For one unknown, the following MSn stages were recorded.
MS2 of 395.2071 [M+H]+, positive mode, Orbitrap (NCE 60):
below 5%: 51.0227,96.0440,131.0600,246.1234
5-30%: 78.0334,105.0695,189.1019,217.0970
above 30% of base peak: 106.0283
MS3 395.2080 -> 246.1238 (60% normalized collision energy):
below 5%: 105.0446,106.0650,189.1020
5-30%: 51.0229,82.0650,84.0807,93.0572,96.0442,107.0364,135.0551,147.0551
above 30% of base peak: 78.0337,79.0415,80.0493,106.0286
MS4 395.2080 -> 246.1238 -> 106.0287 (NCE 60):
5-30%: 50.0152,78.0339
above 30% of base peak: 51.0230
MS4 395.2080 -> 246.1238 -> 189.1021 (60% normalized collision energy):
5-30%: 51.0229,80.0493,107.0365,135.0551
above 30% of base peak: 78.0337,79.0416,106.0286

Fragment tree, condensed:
C22H27N4O3+ -(C9H11NO)-> C13H16N3O2+ -(C7H12N2O)-> C6H4NO+
C22H27N4O3+ -(C9H11NO)-> C13H16N3O2+ -(C2H3NO)-> C11H13N2O+
So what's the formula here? C22H26N4O3. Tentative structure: O=C(CNC(=O)C1CCCN(C(=O)c2ccncc2)C1)NCCc1ccccc1. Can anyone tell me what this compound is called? N-(2-phenylethyl)-2-{[1-(pyridine-4-carbonyl)piperidin-3-yl]formamido}acetamide.
